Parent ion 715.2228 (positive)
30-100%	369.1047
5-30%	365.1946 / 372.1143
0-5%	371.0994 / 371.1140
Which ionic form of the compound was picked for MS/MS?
[2M+Na]+
So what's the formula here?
C18H19FN2O2S
Which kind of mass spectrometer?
Bruker timsTOF Pro 2
Collision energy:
20 eV
CCS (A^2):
254.6
